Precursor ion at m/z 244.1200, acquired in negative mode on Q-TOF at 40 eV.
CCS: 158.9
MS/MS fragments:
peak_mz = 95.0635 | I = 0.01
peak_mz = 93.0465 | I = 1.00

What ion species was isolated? [M-H]-
So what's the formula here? C12H15N5O
Predicted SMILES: Cc1ncncc1C(=O)NCc1cnn(C)c1C
Proper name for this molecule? N-[(1,5-dimethyl-1H-pyrazol-4-yl)methyl]-4-methylpyrimidine-5-carboxamide
